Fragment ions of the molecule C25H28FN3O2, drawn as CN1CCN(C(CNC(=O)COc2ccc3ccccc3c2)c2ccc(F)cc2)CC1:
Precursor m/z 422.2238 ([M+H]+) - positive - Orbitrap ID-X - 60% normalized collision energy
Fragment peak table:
101.107   100 (C5H13N2+);
123.060   33 (C8H8F+);
129.070   85 (C10H9+);
135.060   26 (C9H8F+);
138.071   21 (C8H9FN+);
150.071   68 (C9H9FN+);
155.060   25;
157.065   95 (C11H9O+)
